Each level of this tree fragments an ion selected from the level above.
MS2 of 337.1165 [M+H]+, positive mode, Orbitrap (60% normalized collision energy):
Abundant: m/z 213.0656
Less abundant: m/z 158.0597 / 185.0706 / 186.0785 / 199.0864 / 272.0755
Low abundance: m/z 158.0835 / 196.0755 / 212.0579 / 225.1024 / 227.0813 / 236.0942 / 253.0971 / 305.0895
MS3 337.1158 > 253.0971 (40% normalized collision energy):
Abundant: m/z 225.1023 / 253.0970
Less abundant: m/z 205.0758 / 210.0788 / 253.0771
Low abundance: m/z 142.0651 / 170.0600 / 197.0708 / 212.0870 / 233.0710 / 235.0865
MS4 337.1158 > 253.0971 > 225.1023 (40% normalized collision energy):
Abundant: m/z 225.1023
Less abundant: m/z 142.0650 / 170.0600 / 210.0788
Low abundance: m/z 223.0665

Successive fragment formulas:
C17H16F3N2O2+ -(C2H3F3)-> C15H13N2O2+ -(CO)-> C14H13N2O+
FORMULA	C17H15F3N2O2
SMILES	COc1ccc(-c2cccnc2)cc1NC(=O)C1(C(F)(F)F)CC1
